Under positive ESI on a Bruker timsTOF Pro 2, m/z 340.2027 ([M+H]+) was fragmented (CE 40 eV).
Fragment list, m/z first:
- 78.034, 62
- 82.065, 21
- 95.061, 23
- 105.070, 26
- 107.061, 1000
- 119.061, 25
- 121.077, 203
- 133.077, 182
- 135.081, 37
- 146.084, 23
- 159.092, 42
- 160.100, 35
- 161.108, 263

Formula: C20H25N3O2
Smiles: Cc1ccc(C)c(OCC(=O)NC2CCN(c3ccccn3)CC2)c1
